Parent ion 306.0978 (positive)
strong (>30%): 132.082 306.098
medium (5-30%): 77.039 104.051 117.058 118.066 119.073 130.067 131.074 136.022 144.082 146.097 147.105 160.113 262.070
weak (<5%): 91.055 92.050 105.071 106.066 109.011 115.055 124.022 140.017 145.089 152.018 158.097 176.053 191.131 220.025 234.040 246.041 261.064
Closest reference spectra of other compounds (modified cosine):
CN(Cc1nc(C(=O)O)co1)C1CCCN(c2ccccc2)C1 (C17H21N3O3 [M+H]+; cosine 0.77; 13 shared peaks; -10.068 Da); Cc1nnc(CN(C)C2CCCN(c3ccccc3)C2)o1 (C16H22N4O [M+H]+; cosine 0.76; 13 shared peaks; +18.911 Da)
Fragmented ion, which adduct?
[M+H]+
Give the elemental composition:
C13H17F2NO3S
Which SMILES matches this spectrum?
CC1(C)CN(c2ccccc2S(=O)(=O)C(F)F)CCO1
Instrument:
Bruker timsTOF Pro 2
Which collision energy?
20/40/60 eV combined
CCS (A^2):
156.3
